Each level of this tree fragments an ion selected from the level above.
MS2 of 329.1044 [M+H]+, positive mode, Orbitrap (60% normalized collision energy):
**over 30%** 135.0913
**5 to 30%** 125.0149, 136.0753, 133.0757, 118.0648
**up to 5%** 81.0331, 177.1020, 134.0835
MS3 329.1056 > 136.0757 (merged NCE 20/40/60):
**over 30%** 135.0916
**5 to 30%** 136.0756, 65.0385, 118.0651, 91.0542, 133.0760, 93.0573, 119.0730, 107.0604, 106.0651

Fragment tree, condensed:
C18H18ClN2O2+ -(C10H8ClNO)-> C8H10NO+
Q: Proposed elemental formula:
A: C18H17ClN2O2
Q: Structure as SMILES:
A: CC(=O)N1CCc2ccc(NC(=O)Cc3ccc(Cl)cc3)cc21
